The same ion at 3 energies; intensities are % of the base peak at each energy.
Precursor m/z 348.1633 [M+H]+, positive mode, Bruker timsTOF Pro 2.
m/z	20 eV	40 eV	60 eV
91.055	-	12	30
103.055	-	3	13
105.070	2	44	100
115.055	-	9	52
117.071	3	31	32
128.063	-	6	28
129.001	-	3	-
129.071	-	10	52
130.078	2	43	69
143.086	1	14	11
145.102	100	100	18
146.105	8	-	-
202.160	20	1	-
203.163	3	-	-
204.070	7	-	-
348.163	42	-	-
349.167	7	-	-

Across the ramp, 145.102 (C11H13+) is the base peak at the low end and 105.070 (C8H9+) at the high end.
Annotated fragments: 202.160 C14H20N+, 145.102 C11H13+, 143.086 C11H11+, 130.078 C10H10+, 129.071 C10H9+, 128.063 C10H8+, 117.071 C9H9+, 115.055 C9H7+
Formula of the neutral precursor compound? C19H25NO3S
Assigned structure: Cc1ccccc1C1CC(N(C(=O)C2CCS(=O)(=O)C2)C2CC2)C1
